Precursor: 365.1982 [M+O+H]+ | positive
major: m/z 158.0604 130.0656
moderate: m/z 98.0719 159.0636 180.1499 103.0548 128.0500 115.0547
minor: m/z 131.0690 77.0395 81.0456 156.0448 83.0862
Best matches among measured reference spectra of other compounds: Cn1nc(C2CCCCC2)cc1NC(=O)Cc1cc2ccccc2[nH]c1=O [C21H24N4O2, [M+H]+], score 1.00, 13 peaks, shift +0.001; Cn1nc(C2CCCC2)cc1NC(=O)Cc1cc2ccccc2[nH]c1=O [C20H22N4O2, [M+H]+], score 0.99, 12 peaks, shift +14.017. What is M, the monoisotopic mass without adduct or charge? 348.1962. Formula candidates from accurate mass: C18H25FN4O2 (-0.4 ppm), C21H24N4O (+2.9 ppm), C17H30ClFN2O2 (-5.7 ppm), C18H28N4OS (-6.8 ppm); 32 CHNOPSFCl formulas within 10 ppm. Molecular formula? C18H25FN4O2. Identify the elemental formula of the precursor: C18H26FN4O3+. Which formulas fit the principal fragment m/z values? 180.1499 C10H18N3+; 158.0604 C10H8NO+; 130.0656 C9H8N+; 128.0500 C9H6N+; 98.0719 C4H8N3+. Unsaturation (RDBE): 8. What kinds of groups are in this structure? amide, aniline nitrogen, benzene ring, piperidine, aryl fluoride. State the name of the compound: 1-[2-(8-fluoro-5-methyl-2,3,4,5-tetrahydro-1H-1,5-benzodiazepin-1-yl)acetyl]piperidine-3-carboxamide. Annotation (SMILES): CN1CCCN(CC(=O)N2CCCC(C(N)=O)C2)c2cc(F)ccc21. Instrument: Bruker timsTOF Pro 2. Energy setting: 60 eV. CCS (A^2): 197.8.
